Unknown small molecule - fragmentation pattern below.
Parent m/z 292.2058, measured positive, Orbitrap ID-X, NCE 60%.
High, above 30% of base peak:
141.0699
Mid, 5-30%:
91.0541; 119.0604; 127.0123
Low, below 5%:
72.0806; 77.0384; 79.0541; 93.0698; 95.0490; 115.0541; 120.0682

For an [M+H]+ ion, the uncharged species has mass 292.2058 - 1.0073 = 291.1985 Da.
Entry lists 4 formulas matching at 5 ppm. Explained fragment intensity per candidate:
C21H25N -0.6 ppm, 72%
C11H23F2N7 +0.8 ppm, 8%
C18H26FNO -4.5 ppm, 15%
Top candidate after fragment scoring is C21H25N at -0.6 ppm with RDBE 10.
Top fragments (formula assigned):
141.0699 C11H9+, loss of C10H17N
115.0541 C9H7+, loss of C12H19N
93.0698 C7H9+, loss of C14H17N
91.0541 C7H7+, loss of C14H19N; benzyl/tropylium
Pieces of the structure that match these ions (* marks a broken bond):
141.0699 *Cc1cccc2ccccc12
To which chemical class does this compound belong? Benzenoids > Naphthalenes
Output: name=terbinafine; formula=C21H25N; smiles=CN(CC=CC#CC(C)(C)C)Cc1cccc2ccccc12
